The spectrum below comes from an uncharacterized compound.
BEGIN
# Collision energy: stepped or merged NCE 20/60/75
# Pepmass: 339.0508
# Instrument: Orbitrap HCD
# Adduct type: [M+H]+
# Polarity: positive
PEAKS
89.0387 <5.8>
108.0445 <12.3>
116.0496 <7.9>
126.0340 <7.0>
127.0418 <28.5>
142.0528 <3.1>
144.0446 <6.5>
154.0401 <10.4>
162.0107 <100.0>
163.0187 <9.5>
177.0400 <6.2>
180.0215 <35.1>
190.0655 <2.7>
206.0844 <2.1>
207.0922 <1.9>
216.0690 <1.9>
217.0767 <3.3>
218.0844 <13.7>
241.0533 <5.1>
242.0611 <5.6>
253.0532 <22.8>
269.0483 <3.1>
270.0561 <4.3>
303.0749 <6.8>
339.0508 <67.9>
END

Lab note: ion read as [M+H]+, so M = 339.0508 - 1.0073 = 338.0435 Da.
Of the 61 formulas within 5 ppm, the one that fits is C16H10ClF3N2O (+0.4 ppm, RDBE 11).
Major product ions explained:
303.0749 C16H10F3N2O+, loss of hydrogen chloride (ClH)
253.0532 C15H10ClN2+, loss of CHF3O
242.0611 C14H11ClN2+, loss of C2F3O
241.0533 C14H10ClN2+, loss of C2HF3O
218.0844 C15H10N2+, loss of CHClF3O
162.0107 C9H5ClN+, loss of C7H6F3NO
127.0418 C9H5N+, loss of C7H6ClF3NO
126.0340 C9H4N+, loss of C7H7ClF3NO
108.0445 C6H6NO+, loss of C10H5ClF3N
The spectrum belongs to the C16H10ClF3N2O compound FC(F)(F)Oc1ccc(Nc2ccc3cccc(Cl)c3n2)cc1.
